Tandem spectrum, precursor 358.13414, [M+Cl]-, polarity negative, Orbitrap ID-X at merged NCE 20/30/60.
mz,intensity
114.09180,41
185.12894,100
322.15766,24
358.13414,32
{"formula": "C16H22FN3O3", "smiles": "CCNC(=O)NC1CCCC(OC(=O)Nc2ccc(F)cc2)C1"}
